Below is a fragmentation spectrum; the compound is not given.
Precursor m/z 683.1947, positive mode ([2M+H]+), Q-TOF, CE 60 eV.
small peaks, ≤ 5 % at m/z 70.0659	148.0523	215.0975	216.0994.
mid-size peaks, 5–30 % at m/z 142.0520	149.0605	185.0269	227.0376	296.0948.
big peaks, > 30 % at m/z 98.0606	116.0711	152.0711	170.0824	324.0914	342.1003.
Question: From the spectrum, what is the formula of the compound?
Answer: C15H19NO6S
Question: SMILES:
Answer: CS(=O)(=O)c1ccc(OCCC(=O)N2CCC(C(=O)O)C2)cc1
